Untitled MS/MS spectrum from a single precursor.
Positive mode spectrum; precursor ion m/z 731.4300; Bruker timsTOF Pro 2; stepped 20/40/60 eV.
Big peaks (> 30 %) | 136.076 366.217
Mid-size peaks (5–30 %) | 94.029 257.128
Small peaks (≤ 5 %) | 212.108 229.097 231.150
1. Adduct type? [2M+H]+
2. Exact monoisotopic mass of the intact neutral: 365.2103
3. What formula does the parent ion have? C44H55N6O4+
4. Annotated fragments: 366.217 C22H28N3O2+, 257.128 C15H17N2O2+, 136.076 C8H10NO+
5. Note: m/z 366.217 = C22H28N3O2+
6. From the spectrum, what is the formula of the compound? C22H27N3O2
7. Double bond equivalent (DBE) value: 11
8. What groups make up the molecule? amide; methoxy; benzene ring; indole; piperidine
9. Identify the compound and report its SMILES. COc1ccc2[nH]cc(C3CCN(C(=O)c4cccn4C(C)C)CC3)c2c1
